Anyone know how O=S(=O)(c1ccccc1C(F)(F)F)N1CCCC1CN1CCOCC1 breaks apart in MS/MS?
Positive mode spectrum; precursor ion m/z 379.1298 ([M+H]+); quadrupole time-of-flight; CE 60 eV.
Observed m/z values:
strong (>30%): 145.0265 [C7H4F3+]
medium (5-30%): 218.0089 208.9884 [C7H4F3O2S+] 135.0488 126.0922 [C7H12NO+] 102.0347 100.0766 [C5H10NO+]
weak (<5%): 165.9966
CCS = 171.4
